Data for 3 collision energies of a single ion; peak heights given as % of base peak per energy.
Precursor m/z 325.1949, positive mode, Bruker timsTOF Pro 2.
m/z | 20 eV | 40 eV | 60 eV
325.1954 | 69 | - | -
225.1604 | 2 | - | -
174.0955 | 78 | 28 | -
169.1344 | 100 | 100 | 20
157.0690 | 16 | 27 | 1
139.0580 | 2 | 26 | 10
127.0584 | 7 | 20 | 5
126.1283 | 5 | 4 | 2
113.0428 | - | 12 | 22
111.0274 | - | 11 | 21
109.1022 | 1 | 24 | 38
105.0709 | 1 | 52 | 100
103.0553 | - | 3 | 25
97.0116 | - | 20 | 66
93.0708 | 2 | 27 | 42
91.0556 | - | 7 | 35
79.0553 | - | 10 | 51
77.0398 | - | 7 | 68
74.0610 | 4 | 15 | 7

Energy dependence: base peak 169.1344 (C9H17N2O+) at low CE -> 105.0709 (C8H9+) at high CE.
Q: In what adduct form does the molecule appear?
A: [M+H]+
Q: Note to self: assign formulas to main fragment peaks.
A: 174.0955 C8H16NOS+; 169.1344 C9H17N2O+; 157.0690 C8H13OS+; 139.0580 C8H11S+; 127.0584 C7H11S+; 113.0428 C6H9S+; 111.0274 C6H7S+; 109.1022 C8H13+
Q: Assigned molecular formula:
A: C17H28N2O2S
Q: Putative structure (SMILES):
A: O=C(NCC1CC2CCC1C2)NC1CCOC2(CCSC2)C1
Q: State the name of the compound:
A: 3-({bicyclo[2.2.1]heptan-2-yl}methyl)-1-{6-oxa-2-thiaspiro[4.5]decan-9-yl}urea
